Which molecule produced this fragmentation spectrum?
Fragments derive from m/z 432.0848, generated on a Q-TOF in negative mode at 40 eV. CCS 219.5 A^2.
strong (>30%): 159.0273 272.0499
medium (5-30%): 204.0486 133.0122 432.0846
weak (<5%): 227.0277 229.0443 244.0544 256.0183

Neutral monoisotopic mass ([M-H]-): 432.0848 + 1.0073 = 433.0921 Da
Of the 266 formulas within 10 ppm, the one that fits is C23H19N3O2S2 (+0.5 ppm, RDBE 16).
Sub-formulas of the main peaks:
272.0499 C13H10N3O2S-, loss of C10H8S
204.0486 C11H10NOS-, loss of C12H8N2OS
159.0273 C10H7S-, loss of C13H11N3O2S
Structural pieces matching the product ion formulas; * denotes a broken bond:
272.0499 *C(=O)Nc1nc(-c2ccc(CNC(C)=O)cc2)cs1
204.0486 *NC(=O)c1sccc1-c1ccccc1
159.0273 *c1sccc1-c1ccccc1
Everything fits CC(=O)NCc1ccc(-c2csc(NC(=O)c3sccc3-c3ccccc3)n2)cc1, a C23H19N3O2S2 molecule.
Positional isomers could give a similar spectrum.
